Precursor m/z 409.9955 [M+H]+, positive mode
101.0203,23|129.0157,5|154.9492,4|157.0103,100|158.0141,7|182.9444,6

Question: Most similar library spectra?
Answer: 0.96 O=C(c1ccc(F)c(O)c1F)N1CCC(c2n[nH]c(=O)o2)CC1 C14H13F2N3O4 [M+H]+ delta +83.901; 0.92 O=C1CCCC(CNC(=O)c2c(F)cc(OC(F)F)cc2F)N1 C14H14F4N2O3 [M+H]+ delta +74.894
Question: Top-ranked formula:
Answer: C16H10BrF2N3O3
Question: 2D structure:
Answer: O=C(NCc1noc(-c2cccc(Br)c2)n1)c1c(O)cc(F)cc1F
Question: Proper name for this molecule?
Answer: N-{[5-(3-bromophenyl)-1,2,4-oxadiazol-3-yl]methyl}-2,4-difluoro-6-hydroxybenzamide
Question: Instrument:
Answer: Bruker timsTOF Pro 2
Question: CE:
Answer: 60 eV
Question: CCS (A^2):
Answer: 183.1
